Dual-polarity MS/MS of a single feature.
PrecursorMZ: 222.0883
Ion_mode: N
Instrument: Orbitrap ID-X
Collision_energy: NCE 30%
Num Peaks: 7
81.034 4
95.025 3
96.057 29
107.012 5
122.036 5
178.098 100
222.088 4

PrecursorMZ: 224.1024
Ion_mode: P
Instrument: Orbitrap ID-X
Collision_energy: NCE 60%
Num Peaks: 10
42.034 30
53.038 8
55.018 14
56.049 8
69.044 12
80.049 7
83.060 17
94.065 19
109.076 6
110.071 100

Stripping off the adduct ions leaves 223.0956 from 222.0883 as [M-H]-; 223.0951 from 224.1024 as [M+H]+.
{"formula": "C10H13N3O3", "fragments": "from the [M-H]- precursor, 178.098 C9H12N3O-, 122.036 C5H4N3O-, 107.012 C4HN3O-, 96.057 C4H6N3-, 81.034 C5H5O-", "smiles": "Cn1cc(N2CC(C(=O)O)CCC2=O)cn1"}
